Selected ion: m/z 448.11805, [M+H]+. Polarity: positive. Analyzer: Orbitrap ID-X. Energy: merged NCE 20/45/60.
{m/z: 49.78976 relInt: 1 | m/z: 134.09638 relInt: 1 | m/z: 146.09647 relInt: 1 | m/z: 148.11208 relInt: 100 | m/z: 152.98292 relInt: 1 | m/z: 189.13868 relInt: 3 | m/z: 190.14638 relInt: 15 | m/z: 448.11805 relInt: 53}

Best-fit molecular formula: C21H25N3O2S3. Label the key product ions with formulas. 190.14638 C12H18N2+, 148.11208 C10H14N+. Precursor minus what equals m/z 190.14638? C9H8NO2S3. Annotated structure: Cc1nc(-c2cc(S(=O)(=O)N3CCN(c4cccc(C)c4C)CC3)c(C)s2)cs1. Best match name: 1-(2,3-DIMETHYLPHENYL)-4-{[2-METHYL-5-(2-METHYL-1,3-THIAZOL-4-YL)THIOPHEN-3-YL]SULFONYL}PIPERAZINE.
